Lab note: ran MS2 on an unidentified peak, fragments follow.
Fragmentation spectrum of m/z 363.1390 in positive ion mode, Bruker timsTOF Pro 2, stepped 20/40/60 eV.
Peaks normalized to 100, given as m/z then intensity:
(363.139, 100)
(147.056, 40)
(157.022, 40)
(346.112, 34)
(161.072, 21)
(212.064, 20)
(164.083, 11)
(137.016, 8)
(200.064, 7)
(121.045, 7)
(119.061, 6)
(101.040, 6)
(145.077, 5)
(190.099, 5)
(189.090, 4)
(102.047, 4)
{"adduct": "[M+H]+", "formula": "C18H20ClFN4O", "smiles": "c1ccc(C(N)=O)c(N2CCN(CCc3c(F)cccc3Cl)CC2)n1"}
